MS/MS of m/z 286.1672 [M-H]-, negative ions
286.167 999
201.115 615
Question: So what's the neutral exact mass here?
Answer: 287.1746
Question: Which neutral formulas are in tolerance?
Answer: C15H21N5O (-0.5 ppm), C15H29NS2 (+1.2 ppm), C7H23ClFN9 (-1.5 ppm), C10H21F4N5 (+4.1 ppm), C14H25NO5 (+4.2 ppm); 6 CHNOPSFCl formulas within 5 ppm
Question: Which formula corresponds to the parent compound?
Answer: C15H21N5O
Question: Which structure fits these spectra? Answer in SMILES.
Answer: C(C(=O)N1CCN(c2cccc3[nH]cnc23)CC1)N(C)C
Question: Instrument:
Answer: Orbitrap ID-X
Question: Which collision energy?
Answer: NCE 20
